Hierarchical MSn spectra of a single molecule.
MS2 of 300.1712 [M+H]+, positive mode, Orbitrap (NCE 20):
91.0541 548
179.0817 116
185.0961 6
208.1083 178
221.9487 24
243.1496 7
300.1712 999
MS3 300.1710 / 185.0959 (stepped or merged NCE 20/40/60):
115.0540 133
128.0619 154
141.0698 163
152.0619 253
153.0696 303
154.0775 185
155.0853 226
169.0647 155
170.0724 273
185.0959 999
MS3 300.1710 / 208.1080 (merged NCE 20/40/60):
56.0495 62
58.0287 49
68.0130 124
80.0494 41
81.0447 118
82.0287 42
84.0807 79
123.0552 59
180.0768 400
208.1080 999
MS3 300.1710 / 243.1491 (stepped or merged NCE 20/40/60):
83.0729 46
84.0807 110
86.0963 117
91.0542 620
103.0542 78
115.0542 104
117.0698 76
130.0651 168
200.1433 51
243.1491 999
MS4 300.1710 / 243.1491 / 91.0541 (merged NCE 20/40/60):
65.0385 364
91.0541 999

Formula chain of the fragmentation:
C17H22N3O2+, minus C7H8 gives C10H14N3O2+
C17H22N3O2+, minus C2H3NO gives C15H19N2O+, minus C8H12N2O gives C7H7+
Provide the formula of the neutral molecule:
C17H21N3O2
In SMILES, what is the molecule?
Cn1c(=O)cc(N2CCCCC2)n(Cc2ccccc2)c1=O
